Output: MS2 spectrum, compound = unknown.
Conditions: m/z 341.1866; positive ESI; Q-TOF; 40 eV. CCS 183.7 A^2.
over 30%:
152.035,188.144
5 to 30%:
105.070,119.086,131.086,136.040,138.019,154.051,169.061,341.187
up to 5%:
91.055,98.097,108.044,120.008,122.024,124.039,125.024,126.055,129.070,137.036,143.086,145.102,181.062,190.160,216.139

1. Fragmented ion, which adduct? [M+H]+
2. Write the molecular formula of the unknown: C20H24N2O3
3. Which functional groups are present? amide, methoxy, benzene ring, pyridine
4. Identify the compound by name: 4-methoxy-5-[2-(3-methylphenyl)azepane-1-carbonyl]-1,2-dihydropyridin-2-one
5. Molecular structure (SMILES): COc1cc(=O)[nH]cc1C(=O)N1CCCCCC1c1cccc(C)c1
